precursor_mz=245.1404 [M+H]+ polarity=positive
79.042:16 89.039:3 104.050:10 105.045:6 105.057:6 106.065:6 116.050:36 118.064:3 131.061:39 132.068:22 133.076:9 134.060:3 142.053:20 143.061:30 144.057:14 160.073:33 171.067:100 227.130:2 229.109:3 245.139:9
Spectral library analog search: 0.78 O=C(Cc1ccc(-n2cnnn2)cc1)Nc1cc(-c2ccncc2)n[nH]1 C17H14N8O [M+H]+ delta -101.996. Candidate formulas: C5H18ClFN8 (+1.7 ppm), C10H17FN4O2 (-1.8 ppm), C13H16N4O (+2.9 ppm), C12H21ClN2O (-4.6 ppm), C8H16F4N4 (+8.3 ppm); 9 CHNOPSFCl formulas within 10 ppm. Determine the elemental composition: C13H16N4O. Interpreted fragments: 171.067 C9H7N4+; 144.057 C8H6N3+; 79.042 C5H5N+. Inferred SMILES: c1(-c2cc(NC(=O)C(C)(C)C)[nH]n2)ccncc1. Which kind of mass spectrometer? Bruker timsTOF Pro 2. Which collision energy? 40 eV. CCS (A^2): 164.7.
